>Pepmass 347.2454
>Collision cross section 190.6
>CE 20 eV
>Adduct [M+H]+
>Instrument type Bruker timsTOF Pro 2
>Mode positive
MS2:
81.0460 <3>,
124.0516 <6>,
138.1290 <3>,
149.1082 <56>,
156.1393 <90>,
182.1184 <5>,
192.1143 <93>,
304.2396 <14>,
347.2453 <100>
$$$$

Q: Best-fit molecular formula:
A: C19H30N4O2
Q: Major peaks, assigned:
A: 192.1143 C10H14N3O+; 182.1184 C10H16NO2+; 156.1393 C9H18NO+; 149.1082 C9H13N2+; 124.0516 C5H6N3O+; 81.0460 C4H5N2+
Q: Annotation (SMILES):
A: O=C(NCc1ccn(C2CCCC2)n1)N1CCC(C2CCCO2)CC1
